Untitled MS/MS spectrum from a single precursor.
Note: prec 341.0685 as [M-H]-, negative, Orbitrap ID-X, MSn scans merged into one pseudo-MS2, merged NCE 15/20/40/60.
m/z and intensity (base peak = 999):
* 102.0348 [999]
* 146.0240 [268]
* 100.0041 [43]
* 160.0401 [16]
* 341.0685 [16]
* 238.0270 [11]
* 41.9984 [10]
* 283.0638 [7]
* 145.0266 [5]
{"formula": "C18H15ClN2O3", "smiles": "Clc1ccc(CCNC(=O)COC(=O)c2ccc(C#N)cc2)cc1"}
